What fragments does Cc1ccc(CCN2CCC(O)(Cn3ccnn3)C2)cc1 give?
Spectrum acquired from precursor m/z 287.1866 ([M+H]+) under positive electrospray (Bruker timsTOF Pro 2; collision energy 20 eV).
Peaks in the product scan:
287.1873(100) (C16H23N4O+)
119.0861(49) (C9H11+)
218.1548(14) (C14H20NO+)
200.1441(13) (C14H18N+)
202.1601(8) (C14H20N+)
259.1814(4)
148.1129(3) (C10H14N+)
160.1129(2) (C11H14N+)
